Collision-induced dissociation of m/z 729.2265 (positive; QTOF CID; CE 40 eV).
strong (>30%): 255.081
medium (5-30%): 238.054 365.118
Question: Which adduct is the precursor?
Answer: [2M+H]+
Question: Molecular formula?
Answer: C17H20N2O5S
Question: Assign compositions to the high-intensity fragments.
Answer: 238.054 C11H12NO3S+
Question: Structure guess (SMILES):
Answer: CC(=O)N1CCCc2cc(S(=O)(=O)NC3C=CC(C(=O)O)C3)ccc21
